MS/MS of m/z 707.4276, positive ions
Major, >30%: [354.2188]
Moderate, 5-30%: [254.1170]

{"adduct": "[2M+H]+", "formula": "C21H27N3O2", "fragments": "354.2188 C21H28N3O2+; 254.1170 C16H16NO2+", "smiles": "CN1CCN(Cc2ccc(CNC(=O)c3occ4c3CCC4)cc2)CC1", "instrument": "Bruker timsTOF Pro 2", "collision_energy": "40 eV", "ccs": "256.8"}
